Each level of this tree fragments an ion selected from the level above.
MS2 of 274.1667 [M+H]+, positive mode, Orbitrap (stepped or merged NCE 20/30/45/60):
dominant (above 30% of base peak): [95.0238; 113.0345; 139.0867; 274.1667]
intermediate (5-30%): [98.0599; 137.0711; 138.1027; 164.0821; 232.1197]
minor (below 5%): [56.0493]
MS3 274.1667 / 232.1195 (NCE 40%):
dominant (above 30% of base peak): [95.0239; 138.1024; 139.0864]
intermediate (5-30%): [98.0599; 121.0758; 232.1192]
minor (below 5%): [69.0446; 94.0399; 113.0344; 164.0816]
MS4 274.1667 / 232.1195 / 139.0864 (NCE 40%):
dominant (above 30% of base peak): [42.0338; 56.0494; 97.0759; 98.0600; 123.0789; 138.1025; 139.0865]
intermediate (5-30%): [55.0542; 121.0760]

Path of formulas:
C14H20N5O+, minus C3H6 gives C11H14N5O+, minus C4H3N3 gives C7H11N2O+
Formula: C14H19N5O
Smiles: CCc1cc(NC(=O)c2ccnn2C(C)C)nc(C)n1
